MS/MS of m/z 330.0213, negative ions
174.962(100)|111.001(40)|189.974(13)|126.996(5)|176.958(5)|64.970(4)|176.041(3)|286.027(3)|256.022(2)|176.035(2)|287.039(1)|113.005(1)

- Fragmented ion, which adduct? [M-H]-
- Proposed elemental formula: C13H14ClNO5S
- In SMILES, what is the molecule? O=C(O)c1ccc(Cl)cc1S(=O)(=O)N1CC2COCC2C1
- Instrument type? Bruker timsTOF Pro 2
- Collision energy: 40 eV
- Collision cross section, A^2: 167.3
